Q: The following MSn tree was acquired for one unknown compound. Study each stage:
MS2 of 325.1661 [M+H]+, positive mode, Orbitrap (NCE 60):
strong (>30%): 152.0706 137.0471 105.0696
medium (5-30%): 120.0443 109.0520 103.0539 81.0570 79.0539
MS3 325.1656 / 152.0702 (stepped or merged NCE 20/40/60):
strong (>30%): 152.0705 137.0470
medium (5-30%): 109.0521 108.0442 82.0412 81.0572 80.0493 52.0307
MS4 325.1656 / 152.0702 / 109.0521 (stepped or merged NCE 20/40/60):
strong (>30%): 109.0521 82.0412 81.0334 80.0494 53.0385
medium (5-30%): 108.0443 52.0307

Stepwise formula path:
C18H21N4O2+, minus C10H11N3 gives C8H10NO2+, minus C2H3O gives C6H7NO+
1. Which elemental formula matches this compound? C18H20N4O2
2. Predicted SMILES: COc1cc(CNn2cnnc2)ccc1OCCc1ccccc1
